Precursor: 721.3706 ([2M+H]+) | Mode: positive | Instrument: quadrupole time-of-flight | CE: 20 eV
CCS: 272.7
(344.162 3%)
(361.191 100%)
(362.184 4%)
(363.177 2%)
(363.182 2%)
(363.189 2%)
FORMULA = C15H28N4O4S
RDBE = 4
